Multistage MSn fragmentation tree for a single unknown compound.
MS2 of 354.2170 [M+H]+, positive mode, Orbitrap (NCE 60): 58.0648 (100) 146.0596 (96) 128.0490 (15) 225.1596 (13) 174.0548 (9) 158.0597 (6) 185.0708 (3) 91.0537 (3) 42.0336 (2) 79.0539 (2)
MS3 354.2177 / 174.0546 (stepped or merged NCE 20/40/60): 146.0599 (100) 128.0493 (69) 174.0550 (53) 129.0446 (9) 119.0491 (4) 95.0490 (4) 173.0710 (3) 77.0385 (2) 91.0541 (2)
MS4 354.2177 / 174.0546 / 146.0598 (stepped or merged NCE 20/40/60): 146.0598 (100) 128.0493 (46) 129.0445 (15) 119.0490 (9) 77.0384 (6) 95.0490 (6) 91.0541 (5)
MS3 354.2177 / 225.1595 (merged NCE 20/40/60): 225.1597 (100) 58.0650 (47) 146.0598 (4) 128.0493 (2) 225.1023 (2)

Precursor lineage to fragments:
C21H28N3O2+, minus C9H7N gives C12H21N2O2+
formula	C21H27N3O2
smiles	CN(C)CC1CN(C(=O)c2ccc3ccccc3n2)CC12CCOCC2
